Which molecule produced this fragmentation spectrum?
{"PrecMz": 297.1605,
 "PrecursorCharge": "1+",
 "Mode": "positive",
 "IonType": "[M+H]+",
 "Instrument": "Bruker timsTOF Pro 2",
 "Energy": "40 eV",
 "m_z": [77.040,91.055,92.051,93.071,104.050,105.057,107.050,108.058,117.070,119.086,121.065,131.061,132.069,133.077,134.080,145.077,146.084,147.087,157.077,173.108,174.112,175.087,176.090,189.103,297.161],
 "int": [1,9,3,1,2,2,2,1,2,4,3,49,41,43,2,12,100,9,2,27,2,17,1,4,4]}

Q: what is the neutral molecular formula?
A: C18H20N2O2
Q: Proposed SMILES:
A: Cc1ccccc1OCC(O)Cn1c(C)nc2ccccc21
Q: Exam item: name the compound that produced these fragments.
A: 1-(2-methyl-1H-1,3-benzodiazol-1-yl)-3-(2-methylphenoxy)propan-2-ol
